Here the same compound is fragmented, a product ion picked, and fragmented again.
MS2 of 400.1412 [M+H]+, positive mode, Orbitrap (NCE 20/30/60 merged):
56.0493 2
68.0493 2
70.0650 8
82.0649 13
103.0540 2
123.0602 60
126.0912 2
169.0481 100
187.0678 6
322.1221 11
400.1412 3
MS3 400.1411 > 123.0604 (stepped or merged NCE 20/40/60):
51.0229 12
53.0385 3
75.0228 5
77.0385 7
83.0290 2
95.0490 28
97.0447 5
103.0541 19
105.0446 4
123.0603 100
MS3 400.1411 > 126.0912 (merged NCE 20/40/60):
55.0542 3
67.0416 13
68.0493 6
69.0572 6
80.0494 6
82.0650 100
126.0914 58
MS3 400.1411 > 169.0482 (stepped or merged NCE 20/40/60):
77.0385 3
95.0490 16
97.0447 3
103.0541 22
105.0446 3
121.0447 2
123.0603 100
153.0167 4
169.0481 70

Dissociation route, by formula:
C17H21F3N5OS+ -(C9H13F2N5OS)-> C8H8F+
C17H21F3N5OS+ -(C8H11F2N5O)-> C9H10FS+
formula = C17H20F3N5OS
smiles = CSCc1cc(F)ccc1CNC(=O)c1nnn(C2CCNC2)c1C(F)F
